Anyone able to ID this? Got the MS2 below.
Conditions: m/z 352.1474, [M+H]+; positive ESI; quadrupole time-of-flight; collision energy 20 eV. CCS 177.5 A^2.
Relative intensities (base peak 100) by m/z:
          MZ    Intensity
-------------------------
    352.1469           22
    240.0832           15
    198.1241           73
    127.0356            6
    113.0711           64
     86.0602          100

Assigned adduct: [M+H]+. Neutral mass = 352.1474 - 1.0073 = 351.1401 Da.
Formula: C17H19F2N3O3, +1.9 ppm, RDBE 9 (one of 65 candidates at 10 ppm).
Diagnostic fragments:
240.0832 C12H12F2NO2+, loss of C5H8N2O
198.1241 C9H16N3O2+, loss of C8H4F2O
127.0356 C7H5F2+, loss of C10H15N3O3
113.0711 C5H9N2O+, loss of C12H11F2NO2
86.0602 C4H8NO+, loss of C13H12F2N2O2
Structure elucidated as CC(C)c1nnc(C2COCCN2C(=O)Cc2ccc(F)cc2F)o1; its formula is C17H19F2N3O3.
